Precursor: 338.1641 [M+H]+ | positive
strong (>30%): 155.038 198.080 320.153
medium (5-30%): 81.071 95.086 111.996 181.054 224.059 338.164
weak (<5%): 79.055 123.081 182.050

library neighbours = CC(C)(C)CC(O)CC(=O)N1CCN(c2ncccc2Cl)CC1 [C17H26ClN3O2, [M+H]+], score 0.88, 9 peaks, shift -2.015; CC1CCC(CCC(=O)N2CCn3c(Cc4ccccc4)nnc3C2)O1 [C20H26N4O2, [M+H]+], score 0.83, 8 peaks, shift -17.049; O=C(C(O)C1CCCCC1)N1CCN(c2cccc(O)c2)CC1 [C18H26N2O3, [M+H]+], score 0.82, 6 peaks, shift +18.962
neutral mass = 337.1557
candidate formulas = C17H24ClN3O2 (+3.3 ppm), C10H18F3N9O (-5.4 ppm), C14H28ClN3O2S (-6.7 ppm); 37 CHNOPSFCl formulas within 10 ppm
formula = C17H24ClN3O2
fragments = 320.153 C17H23ClN3O+; 198.080 C9H13ClN3+; 155.038 C7H8ClN2+; 95.086 C7H11+; 81.071 C6H9+
neutral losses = H2O (water) to 320.153
rdbe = 7
name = 1-[4-(5-chloropyridin-2-yl)piperazin-1-yl]-2-[(1S,2R)-2-hydroxycyclohexyl]ethan-1-one
smiles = O=C(CC1CCCCC1O)N1CCN(c2ccc(Cl)cn2)CC1
instrument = Bruker timsTOF Pro 2
collision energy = 20/40/60 eV combined
ccs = 184.1
